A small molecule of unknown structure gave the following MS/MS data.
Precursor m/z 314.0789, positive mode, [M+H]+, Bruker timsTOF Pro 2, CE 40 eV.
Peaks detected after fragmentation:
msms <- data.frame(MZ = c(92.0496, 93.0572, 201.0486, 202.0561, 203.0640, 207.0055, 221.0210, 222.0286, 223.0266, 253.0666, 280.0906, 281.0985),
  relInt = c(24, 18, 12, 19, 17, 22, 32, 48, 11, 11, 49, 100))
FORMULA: C16H15N3S2
SMILES: Cc1nc(SCc2ccccn2)c2c3c(sc2n1)CCC3
